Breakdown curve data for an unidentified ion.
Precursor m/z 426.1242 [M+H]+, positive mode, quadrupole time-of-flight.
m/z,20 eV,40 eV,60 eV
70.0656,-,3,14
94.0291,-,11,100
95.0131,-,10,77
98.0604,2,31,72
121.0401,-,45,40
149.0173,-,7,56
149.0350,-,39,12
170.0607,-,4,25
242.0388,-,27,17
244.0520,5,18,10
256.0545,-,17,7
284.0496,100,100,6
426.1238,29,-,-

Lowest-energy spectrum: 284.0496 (C14H10N3O2S+) on top. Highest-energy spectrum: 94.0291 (C5H4NO+) on top.
Q: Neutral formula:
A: C20H19N5O4S
Q: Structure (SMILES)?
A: O=C(CSc1nnc(-c2ccco2)n1-c1ccccc1)NC(=O)CN1CCCC1=O
